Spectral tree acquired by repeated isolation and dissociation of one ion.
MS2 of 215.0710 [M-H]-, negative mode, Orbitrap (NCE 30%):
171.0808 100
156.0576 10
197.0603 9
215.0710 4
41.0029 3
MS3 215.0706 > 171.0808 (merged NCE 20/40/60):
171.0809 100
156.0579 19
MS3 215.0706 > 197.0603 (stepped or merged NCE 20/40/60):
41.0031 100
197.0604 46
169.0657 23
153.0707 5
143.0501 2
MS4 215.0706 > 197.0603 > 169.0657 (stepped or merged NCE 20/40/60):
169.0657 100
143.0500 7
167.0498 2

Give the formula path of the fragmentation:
C13H11O3- -(CO2)-> C12H11O-
C13H11O3- -(H2O)-> C13H9O2- -(CO)-> C12H9O-
formula: C13H12O3
name: 3-(1-hydroxynaphthalen-2-yl)propanoic acid
smiles: O=C(O)CCc1ccc2ccccc2c1O
